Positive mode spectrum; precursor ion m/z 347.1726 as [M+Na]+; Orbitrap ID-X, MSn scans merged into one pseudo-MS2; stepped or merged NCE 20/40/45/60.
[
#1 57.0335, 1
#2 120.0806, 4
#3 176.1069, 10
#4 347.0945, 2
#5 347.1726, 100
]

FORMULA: C20H24N2O2
PRECURSOR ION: C20H24N2NaO2+
SMILES: C(C)C(=O)N(CCN(C(=O)CC)c1ccccc1)c1ccccc1
